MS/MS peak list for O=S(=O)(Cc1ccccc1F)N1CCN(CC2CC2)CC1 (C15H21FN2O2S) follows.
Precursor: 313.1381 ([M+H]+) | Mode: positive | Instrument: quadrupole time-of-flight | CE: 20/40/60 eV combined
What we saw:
BIG PEAKS (30-100%) | 109.0451,313.1383
MID-SIZE PEAKS (5-30%) | 83.0292,139.1234,249.1766
SMALL PEAKS (0-5%) | 98.0965,195.1295,187.0904,125.1077,85.0764
